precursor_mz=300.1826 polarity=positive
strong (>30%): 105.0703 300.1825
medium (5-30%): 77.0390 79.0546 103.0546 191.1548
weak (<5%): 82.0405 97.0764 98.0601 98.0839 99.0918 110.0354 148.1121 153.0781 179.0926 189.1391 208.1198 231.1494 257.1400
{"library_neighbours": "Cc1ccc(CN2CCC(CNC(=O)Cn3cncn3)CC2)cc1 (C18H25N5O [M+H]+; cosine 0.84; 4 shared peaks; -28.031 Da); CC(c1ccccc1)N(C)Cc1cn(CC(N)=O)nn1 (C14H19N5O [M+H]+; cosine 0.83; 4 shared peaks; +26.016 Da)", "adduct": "[M+H]+", "neutral_mass": "299.1746", "candidate_formulas": "C16H21N5O (+2.4 ppm), C14H26N3O2P (-3.1 ppm), C15H26ClN3O (-3.7 ppm), C12H27ClFN3O2 (-7.6 ppm), C13H27F2NO2S (+7.6 ppm); 16 CHNOPSFCl formulas within 10 ppm", "formula": "C16H21N5O", "fragments": "208.1198 C9H14N5O+, 191.1548 C12H19N2+, 179.0926 C8H11N4O+, 110.0354 C4H4N3O+, 105.0703 C8H9+, 103.0546 C8H7+, 79.0546 C6H7+, 77.0390 C6H5+", "neutral_losses": "C7H8 (toluene) to 208.1198", "rdbe": "9", "smiles": "O=C(Cn1cncn1)N1CCN(CCc2ccccc2)CC1", "instrument": "Bruker timsTOF Pro 2", "collision_energy": "20/40/60 eV combined", "ccs": "168.6"}
